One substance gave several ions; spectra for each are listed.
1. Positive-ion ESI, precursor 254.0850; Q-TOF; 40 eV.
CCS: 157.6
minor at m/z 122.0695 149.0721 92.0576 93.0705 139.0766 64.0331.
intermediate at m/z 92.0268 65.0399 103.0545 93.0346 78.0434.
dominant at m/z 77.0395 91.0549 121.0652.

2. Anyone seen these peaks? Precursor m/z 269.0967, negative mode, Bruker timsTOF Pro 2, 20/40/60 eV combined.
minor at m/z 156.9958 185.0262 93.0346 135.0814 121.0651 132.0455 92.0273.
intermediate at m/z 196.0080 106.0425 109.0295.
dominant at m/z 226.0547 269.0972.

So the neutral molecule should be 270.1043 from 254.0850 as [M+H-NH3]+, 270.1040 from 269.0967 as [M-H]-.
FORMULA	C12H18N2O3S
FRAGMENTS	from the [M+H-NH3]+ precursor, 121.0652 C8H9O+; 92.0268 C6H4O+; 91.0549 C7H7+; 77.0395 C6H5+; 65.0399 C5H5+
SMILES	CCOc1cccc(S(=O)(=O)NC2CC(N)C2)c1
NAME	3-ethoxy-N-[(1r,3r)-3-aminocyclobutyl]benzene-1-sulfonamide
